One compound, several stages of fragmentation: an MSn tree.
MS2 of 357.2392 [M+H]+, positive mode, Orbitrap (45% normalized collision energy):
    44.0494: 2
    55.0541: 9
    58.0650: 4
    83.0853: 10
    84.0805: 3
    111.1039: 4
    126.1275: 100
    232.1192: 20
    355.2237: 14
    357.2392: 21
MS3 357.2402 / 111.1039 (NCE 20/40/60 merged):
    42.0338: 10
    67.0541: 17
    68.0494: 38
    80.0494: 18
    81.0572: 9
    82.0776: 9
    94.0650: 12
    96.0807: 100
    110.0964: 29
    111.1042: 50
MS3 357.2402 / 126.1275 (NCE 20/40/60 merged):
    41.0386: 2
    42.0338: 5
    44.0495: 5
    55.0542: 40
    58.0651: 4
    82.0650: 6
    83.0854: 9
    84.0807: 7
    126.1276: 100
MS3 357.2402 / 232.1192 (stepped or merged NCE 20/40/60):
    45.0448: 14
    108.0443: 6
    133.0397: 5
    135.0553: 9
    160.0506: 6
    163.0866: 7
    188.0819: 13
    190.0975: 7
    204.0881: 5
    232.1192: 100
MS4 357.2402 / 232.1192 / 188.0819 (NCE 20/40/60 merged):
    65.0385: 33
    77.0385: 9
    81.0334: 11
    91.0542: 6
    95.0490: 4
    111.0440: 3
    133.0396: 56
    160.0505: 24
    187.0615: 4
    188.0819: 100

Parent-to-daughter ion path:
C19H29N6O+, minus C12H16N5O gives C7H13N+
C19H29N6O+, minus C11H13N5O gives C8H16N+
C19H29N6O+, minus C8H15N gives C11H14N5O+, minus CH4N2 gives C10H10N3O+
Formula	C19H28N6O
Smiles	CCOc1ccc(Nc2nc(N)nc(CN3CC(C)CC(C)C3)n2)cc1
